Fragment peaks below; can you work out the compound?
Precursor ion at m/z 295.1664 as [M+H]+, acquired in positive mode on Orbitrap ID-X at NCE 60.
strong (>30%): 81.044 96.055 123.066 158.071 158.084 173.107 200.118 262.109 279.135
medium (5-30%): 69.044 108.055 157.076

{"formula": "C16H18N6", "smiles": "CC(C)c1ccc2ncnc(NCc3nccc(N)n3)c2c1", "name": "N-[(4-aminopyrimidin-2-yl)methyl]-6-(propan-2-yl)quinazolin-4-amine"}
